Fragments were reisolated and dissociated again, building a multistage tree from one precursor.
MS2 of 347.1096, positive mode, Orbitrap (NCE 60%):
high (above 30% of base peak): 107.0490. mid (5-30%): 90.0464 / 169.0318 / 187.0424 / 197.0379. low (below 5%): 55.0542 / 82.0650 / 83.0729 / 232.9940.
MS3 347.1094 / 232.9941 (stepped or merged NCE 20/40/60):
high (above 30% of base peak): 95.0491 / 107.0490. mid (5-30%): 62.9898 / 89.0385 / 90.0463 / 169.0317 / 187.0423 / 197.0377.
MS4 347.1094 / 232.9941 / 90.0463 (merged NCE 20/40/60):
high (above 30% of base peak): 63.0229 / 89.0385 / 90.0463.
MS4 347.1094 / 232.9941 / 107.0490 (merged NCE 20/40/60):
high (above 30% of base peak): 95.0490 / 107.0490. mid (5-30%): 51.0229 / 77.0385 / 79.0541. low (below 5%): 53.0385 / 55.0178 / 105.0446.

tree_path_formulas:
C14H23N2O4S2+, minus C6H14N2 gives C8H9O4S2+, minus CH3O4S2 gives C7H6+
{"adduct": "[M+H]+", "formula": "C14H22N2O4S2", "smiles": "CNC1CCN(S(=O)(=O)c2cc(S(C)(=O)=O)ccc2C)CC1"}
